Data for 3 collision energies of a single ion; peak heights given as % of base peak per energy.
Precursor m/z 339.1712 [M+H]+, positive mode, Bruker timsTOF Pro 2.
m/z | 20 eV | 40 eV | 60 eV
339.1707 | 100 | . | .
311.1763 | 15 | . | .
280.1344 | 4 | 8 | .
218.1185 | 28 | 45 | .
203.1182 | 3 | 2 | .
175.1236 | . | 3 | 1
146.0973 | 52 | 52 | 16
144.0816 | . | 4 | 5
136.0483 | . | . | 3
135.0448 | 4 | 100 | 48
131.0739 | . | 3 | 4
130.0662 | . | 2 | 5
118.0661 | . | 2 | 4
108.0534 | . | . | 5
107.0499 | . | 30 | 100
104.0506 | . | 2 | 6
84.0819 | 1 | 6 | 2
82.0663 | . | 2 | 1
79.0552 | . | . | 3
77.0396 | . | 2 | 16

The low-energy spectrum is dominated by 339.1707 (C20H23N2O3+), the high-energy spectrum by 107.0499 (C7H7O+).
Provide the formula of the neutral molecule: C20H22N2O3
Elucidated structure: CN(Cc1ccc(C(=O)O)cc1)C1CCCN(c2ccccc2)C1=O
